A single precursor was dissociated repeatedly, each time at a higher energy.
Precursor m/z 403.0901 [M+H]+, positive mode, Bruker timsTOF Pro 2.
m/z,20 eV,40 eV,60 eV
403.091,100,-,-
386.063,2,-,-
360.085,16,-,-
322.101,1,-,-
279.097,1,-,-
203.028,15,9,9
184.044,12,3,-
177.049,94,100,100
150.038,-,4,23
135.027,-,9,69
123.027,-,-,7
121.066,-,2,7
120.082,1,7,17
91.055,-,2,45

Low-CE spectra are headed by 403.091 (C18H19N4O3S2+); high-CE spectra are headed by 177.049 (C9H9N2S+).
Elemental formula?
C18H18N4O3S2
Which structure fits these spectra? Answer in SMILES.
Cc1cc(S(N)(=O)=O)ccc1CNC(=O)Nc1ncc(-c2ccccc2)s1
Name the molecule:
1-[(2-methyl-4-sulfamoylphenyl)methyl]-3-(5-phenyl-1,3-thiazol-2-yl)urea
